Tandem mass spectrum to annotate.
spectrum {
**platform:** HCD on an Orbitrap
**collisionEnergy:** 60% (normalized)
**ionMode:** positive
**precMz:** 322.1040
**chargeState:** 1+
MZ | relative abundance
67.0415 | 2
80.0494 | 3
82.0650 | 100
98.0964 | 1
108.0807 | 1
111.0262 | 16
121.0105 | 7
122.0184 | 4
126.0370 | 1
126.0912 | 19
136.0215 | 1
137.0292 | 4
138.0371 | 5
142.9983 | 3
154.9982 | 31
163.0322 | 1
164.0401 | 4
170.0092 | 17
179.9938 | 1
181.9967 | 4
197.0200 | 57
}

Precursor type [M+H]+; M(neutral) = 322.1040 - 1.0073 = 321.0967 Da.
The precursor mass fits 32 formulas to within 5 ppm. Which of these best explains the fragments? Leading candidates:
C15H19N3OS2 -0.7 ppm, 100%
C11H16FN3O7 -1.6 ppm, 84%
C8H16FN9S2 +4.1 ppm, 93%
C12H20FN3O2S2 -4.3 ppm, 99%
Selected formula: C15H19N3OS2 (error -0.7 ppm, RDBE 8).
Annotated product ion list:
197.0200 C8H9N2S2+, loss of C7H11NO
181.9967 C7H6N2S2+, loss of C8H14NO
164.0401 C8H8N2S+, loss of C7H12NOS
126.0912 C7H12NO+, loss of C8H8N2S2
82.0650 C5H8N+, loss of C10H12N2OS2
80.0494 C5H6N+, loss of C10H14N2OS2
Substructure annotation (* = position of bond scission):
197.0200 *Nc1nc(-c2ccc(C)s2)cs1
181.9967 *Nc1nc(-c2ccc(*)s2)cs1
126.0912 *C(=O)CCC1CCNC1
82.0650 *CC1CCNC1
Note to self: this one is Cc1ccc(-c2csc(NC(=O)CCC3CCNC3)n2)s1, C15H19N3OS2.
